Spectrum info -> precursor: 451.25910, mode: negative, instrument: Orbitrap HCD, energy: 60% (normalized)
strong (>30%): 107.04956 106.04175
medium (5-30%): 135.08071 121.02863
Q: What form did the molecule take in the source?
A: [M-H]-
Q: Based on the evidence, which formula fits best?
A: C27H36N2O4
Q: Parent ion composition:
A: C27H35N2O4-
Q: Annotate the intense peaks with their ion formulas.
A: 135.08071 C9H11O-, 121.02863 C7H5O2-, 107.04956 C7H7O-, 106.04175 C7H6O-
Q: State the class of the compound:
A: Phenylpiperidines
Q: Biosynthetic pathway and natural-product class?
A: Terpenoids > Diterpenoids
Q: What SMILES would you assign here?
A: CCOc1cc(CC(=O)NC(CC(C)C)c2ccccc2N2CCCCC2)ccc1C(=O)O
Q: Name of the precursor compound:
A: Repaglinide
Q: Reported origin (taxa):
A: Salvia regla
